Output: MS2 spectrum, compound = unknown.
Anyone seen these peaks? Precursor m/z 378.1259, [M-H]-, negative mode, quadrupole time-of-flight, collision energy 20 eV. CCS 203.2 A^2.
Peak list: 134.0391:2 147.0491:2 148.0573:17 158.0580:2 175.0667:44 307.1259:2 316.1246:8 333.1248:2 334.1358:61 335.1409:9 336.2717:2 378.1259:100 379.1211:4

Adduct [M-H]- -> M = 378.1259 + 1.0073 = 379.1332 Da
Taking C21H18FN3O3 from the 114 candidates at 10 ppm (-0.1 ppm error, RDBE 14).
Product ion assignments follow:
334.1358 C20H17FN3O-, loss of carbon dioxide (CO2)
316.1246 C20H15FN3-, loss of CH2O3
175.0667 C10H8FN2-, loss of C11H9NO3
Annotated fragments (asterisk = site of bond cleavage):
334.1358 *C1Cc2ccccc2CN1C(=O)c1ccn(-c2ccc(F)cc2C)n1
175.0667 *c1ccn(-c2ccc(F)cc2C)n1
Identification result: 2-[1-(4-fluoro-2-methylphenyl)-1H-pyrazole-3-carbonyl]-1,2,3,4-tetrahydroisoquinoline-3-carboxylic acid (C21H18FN3O3) with SMILES Cc1cc(F)ccc1-n1ccc(C(=O)N2Cc3ccccc3CC2C(=O)O)n1.
This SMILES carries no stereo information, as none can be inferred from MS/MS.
